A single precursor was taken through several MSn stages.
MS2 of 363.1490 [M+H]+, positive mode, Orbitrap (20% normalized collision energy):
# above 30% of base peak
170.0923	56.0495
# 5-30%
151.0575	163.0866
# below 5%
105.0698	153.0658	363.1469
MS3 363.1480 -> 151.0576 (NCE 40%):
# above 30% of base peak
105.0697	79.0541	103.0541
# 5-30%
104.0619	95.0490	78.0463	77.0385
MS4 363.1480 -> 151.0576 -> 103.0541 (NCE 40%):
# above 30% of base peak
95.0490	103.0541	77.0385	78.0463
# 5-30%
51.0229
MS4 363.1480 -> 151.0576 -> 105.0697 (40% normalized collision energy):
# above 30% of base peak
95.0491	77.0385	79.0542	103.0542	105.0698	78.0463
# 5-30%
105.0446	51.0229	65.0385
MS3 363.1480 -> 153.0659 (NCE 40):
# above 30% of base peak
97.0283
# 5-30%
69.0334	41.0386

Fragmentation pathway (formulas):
C17H23N4O3S+ -(C8H12N4O3)-> C9H11S+ -(CH4S)-> C8H7+
C17H23N4O3S+ -(C8H12N4O3)-> C9H11S+ -(CH2S)-> C8H9+
C17H23N4O3S+ -(C10H14N2OS)-> C7H9N2O2+
1. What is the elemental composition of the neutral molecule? C17H22N4O3S
2. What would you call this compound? rac-3-[(2R,3S)-2-(3-methyl-1,2,4-oxadiazol-5-yl)oxolan-3-yl]-1-({3-[(methylsulfanyl)methyl]phenyl}methyl)urea
3. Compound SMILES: CSCc1cccc(CNC(=O)NC2CCOC2c2nc(C)no2)c1
